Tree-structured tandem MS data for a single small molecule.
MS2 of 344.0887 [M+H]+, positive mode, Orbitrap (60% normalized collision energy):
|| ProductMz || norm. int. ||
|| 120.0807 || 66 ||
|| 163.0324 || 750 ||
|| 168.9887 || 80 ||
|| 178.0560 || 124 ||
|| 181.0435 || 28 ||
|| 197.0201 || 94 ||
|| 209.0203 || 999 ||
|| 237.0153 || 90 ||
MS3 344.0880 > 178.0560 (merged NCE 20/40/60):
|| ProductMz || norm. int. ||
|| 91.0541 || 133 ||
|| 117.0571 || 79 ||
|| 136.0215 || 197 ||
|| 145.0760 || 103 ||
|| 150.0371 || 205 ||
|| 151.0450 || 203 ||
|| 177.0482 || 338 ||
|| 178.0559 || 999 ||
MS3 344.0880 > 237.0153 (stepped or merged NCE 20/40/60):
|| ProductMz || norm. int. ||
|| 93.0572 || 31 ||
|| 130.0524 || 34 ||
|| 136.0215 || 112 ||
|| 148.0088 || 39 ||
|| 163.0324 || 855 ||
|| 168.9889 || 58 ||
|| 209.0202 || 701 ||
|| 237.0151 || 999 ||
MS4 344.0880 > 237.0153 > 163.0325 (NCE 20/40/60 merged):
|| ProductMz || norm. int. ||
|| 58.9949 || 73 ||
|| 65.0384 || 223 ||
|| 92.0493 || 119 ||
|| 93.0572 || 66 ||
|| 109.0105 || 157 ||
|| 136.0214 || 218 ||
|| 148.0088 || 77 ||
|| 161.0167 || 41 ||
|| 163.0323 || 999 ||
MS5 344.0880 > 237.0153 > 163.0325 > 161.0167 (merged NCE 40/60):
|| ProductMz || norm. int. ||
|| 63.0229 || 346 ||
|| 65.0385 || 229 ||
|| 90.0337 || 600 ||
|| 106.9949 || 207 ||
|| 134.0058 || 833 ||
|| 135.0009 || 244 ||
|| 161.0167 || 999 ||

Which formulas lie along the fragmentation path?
C17H18N3OS2+ -(C7H9N)-> C10H9N2OS2+ -(C2H2OS)-> C8H7N2S+ -(H2)-> C8H5N2S+
FORMULA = C17H17N3OS2
SMILES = c1ccc(C)c(NC(=O)CSc2ncnc3sc(C)c(C)c23)c1
